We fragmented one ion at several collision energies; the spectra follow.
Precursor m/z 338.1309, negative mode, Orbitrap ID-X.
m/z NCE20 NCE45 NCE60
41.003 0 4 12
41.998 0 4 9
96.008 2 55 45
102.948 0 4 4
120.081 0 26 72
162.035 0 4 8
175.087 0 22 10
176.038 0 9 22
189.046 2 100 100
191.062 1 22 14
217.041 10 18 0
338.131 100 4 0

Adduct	[M-H]-
Formula	C19H18FN3O2
Name	N-(2,5-DIMETHYLPHENYL)-2-[3-(4-FLUOROPHENYL)-5-OXO-2,5-DIHYDRO-1H-PYRAZOL-1-YL]ACETAMIDE
Smiles	Cc1ccc(C)c(NC(=O)Cn2[nH]c(-c3ccc(F)cc3)cc2=O)c1
